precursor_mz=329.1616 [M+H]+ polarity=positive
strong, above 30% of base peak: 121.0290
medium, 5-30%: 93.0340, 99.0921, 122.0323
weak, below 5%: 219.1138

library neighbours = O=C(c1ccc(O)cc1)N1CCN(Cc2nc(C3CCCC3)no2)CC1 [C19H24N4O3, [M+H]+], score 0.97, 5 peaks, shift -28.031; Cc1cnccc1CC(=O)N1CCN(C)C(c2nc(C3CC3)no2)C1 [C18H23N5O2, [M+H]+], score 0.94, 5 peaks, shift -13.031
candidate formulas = C17H20N4O3 (+2.4 ppm), C12H26FN2O5P (-6.1 ppm), C13H26ClFN2O4 (-6.7 ppm), C10H17FN10O2 (+7.1 ppm); 44 CHNOPSFCl formulas within 10 ppm
formula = C17H20N4O3
fragments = 121.0290 C7H5O2+; 99.0921 C5H11N2+; 93.0340 C6H5O+
rdbe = 10
smiles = O=C(c1ccc(O)cc1)N1CCN(Cc2nc(C3CC3)no2)CC1
instrument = Bruker timsTOF Pro 2
collision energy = 40 eV
ccs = 185.9
